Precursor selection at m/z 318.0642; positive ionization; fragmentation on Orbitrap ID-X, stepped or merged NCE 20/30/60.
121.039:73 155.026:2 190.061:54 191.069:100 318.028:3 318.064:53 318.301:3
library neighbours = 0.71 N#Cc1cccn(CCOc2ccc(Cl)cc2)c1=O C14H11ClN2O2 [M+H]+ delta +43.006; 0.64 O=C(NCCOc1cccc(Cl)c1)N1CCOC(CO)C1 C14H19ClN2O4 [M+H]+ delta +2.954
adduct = [M+H]+
candidate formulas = C15H12ClN3O3 (+0.6 ppm), C10H17F2NO4S2 (+0.7 ppm), C16H7F4N3 (-2.2 ppm); 31 CHNOPSFCl formulas within 5 ppm
formula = C15H12ClN3O3
fragments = 191.069 C9H9N3O2+; 190.061 C9H8N3O2+
smiles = CC(Oc1cccc(Cl)c1)c1nc(-c2ccc(=O)[nH]c2)no1
